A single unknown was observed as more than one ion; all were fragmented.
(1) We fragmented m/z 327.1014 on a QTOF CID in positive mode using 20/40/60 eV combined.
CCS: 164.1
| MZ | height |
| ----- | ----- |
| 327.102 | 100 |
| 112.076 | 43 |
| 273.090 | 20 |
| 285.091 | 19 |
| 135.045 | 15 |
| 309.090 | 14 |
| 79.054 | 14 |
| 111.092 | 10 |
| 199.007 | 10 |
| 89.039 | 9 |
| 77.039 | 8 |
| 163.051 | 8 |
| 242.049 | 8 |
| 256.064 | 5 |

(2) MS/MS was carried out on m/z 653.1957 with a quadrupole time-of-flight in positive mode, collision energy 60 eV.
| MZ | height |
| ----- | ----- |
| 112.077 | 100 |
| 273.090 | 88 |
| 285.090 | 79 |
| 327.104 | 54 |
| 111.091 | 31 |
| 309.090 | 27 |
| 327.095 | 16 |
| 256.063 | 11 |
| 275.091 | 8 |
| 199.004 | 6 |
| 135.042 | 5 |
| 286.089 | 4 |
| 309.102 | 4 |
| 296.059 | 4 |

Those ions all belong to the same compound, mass 326.0941 from 327.1014 as [M+H]+; 326.0942 from 653.1957 as [2M+H]+.
Formula: C14H18N2O5S
Fragments: from the [M+H]+ precursor, 309.090 C14H17N2O4S+; 285.091 C12H17N2O4S+; 273.090 C11H17N2O4S+; 135.045 C8H7O2+; 112.076 C6H10NO+
Smiles: CN1CCN(S(=O)(=O)c2ccc(CC(=O)O)cc2)CCC1=O
